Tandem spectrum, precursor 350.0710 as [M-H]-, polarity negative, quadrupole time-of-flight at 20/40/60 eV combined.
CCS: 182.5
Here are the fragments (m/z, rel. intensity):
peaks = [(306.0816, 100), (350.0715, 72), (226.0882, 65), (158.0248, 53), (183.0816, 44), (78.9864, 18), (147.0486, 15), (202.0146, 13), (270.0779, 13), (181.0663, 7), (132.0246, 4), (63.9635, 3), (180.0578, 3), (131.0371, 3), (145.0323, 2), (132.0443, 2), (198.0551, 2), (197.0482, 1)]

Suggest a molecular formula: C16H17NO6S
Predicted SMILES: CS(=O)(=O)C1(C(=O)Nc2ccc3oc(C(=O)O)cc3c2)CCCC1
